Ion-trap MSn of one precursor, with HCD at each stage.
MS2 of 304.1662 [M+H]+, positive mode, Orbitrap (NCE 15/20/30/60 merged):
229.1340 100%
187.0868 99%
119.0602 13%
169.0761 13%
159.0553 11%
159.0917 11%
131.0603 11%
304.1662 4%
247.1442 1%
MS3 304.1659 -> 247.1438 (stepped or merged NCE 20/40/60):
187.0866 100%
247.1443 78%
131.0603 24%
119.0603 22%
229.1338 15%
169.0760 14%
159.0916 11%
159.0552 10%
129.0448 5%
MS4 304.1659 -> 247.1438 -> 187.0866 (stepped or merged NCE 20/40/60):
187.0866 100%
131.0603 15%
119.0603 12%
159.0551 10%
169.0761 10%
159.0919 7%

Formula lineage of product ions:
C16H22N3O3+ -(C2H3NO)-> C14H19N2O2+ -(C3H8O)-> C11H11N2O+
FORMULA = C16H21N3O3
SMILES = CCCn1c(=O)c(CCCOC(=O)NC)nc2ccccc21
NAME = Bamaquimast
